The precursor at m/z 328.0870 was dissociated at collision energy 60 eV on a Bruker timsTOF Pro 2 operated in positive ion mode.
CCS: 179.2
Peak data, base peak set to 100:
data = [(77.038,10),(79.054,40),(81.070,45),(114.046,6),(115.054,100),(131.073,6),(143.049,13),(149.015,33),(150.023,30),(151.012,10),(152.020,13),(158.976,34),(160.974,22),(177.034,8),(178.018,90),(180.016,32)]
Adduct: [M+H]+
Neutral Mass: 327.0793
Precursor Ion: C16H20Cl2NO2+
Formula: C16H19Cl2NO2
Rdbe: 7
Smiles: O=C(NC1CCC(O)CC1)C1CC1c1ccc(Cl)cc1Cl
